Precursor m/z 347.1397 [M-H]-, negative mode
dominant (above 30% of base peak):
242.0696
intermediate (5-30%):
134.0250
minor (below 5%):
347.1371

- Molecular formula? C21H20N2O3
- Unsaturation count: 13
- Putative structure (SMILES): CC(Oc1ccccc1NC(=O)c1ccn(C)c(=O)c1)c1ccccc1
- Instrument: Bruker timsTOF Pro 2
- Energy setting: 20 eV
- Collision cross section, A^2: 187.5
